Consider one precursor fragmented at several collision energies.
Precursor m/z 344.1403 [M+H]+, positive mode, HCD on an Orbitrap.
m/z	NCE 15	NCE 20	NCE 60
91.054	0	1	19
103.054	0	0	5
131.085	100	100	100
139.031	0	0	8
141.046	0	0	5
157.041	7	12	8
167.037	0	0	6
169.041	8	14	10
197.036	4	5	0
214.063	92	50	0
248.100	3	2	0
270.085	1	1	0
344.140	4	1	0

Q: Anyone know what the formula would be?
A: C20H22ClNO2
Q: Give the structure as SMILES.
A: Cc1cc(OCC(=O)NC2CCCc3ccccc32)cc(C)c1Cl
Q: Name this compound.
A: 2-(4-chloro-3,5-dimethylphenoxy)-N-(1,2,3,4-tetrahydronaphthalen-1-yl)acetamide
